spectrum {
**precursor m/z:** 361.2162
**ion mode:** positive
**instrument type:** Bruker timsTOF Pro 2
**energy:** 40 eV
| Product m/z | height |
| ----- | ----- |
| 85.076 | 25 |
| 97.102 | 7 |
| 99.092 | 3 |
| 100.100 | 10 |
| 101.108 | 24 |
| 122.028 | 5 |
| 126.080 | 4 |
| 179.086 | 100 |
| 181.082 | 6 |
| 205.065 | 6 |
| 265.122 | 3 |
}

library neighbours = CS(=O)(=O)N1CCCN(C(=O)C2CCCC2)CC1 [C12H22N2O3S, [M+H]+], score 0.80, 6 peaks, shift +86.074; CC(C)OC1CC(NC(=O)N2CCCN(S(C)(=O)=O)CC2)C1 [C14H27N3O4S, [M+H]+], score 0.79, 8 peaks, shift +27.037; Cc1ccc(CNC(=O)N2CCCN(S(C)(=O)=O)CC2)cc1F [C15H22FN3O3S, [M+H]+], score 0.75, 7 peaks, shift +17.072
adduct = [M+H]+
candidate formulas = C17H32N2O4S (+1.8 ppm), C19H34Cl2N2 (-2.7 ppm), C19H33ClO4 (+6.1 ppm), C10H29FN8O3S (+6.1 ppm), C17H33ClN4S (-7.0 ppm); 38 CHNOPSFCl formulas within 10 ppm
formula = C17H32N2O4S
precursor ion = C17H33N2O4S+
groups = amide, sulfonamide, piperazine
smiles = O=S(C)(=O)N1CCN(C(=O)C(CC)OC2CCCC(C)C2)CC1C
